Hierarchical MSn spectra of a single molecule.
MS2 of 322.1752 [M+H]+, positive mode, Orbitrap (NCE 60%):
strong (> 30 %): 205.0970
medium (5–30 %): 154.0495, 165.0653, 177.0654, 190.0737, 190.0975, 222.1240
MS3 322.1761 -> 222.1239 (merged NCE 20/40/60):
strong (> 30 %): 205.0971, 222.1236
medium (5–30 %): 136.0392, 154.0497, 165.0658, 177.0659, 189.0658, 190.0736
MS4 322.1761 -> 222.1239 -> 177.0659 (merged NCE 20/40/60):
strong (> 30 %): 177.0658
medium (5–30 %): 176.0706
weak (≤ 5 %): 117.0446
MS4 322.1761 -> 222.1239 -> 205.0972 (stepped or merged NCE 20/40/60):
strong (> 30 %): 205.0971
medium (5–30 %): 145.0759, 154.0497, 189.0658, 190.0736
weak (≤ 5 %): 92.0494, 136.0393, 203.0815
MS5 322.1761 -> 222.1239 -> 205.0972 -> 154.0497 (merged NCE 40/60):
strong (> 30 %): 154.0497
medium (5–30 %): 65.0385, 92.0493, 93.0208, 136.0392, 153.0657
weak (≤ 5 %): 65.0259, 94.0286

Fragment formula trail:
C16H24N3O4+ -(C5H8O2)-> C11H16N3O2+ -(C2H7N)-> C9H9N2O2+
C16H24N3O4+ -(C5H8O2)-> C11H16N3O2+ -(H3N)-> C11H13N2O2+
{"formula": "C16H23N3O4", "smiles": "C(=O)(OC)c1ccc(N2CCC(NC(=O)OC(C)(C)C)C2)nc1"}
